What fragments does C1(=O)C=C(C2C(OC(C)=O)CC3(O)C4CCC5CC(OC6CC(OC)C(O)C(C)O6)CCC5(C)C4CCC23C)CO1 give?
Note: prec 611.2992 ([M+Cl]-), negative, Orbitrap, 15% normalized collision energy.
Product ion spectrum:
59.0133 (8, C2H3O2-), 497.2912 (4, C30H41O6-), 515.2996 (19), 611.2974 (100)
